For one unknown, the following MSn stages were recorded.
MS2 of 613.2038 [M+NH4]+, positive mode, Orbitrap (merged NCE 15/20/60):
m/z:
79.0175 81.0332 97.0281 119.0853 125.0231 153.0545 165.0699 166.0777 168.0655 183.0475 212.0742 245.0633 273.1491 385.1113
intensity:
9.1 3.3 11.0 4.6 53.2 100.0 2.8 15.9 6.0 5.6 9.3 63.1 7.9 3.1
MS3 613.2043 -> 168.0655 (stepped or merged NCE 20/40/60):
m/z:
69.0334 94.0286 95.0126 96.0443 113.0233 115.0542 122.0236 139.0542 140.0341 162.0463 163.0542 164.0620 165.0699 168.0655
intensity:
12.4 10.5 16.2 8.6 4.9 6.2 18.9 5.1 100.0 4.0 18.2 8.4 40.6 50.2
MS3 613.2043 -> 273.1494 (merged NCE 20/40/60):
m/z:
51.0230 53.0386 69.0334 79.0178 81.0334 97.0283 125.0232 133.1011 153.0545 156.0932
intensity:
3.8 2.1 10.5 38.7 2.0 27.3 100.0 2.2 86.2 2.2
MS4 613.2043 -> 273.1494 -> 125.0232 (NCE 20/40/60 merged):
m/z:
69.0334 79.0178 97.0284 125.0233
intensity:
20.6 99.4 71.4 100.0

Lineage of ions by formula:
C31H37N2O7S2+ -(C23H27NO4S2)-> C8H10NO3+
1. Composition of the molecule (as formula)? C31H33NO7S2
2. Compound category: Biphenyls and derivatives
3. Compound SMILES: CCOC(=O)c1ccc(CN(Cc2ccc(-c3cccc(S(C)(=O)=O)c3)cc2)S(=O)(=O)c2c(C)cc(C)cc2C)o1
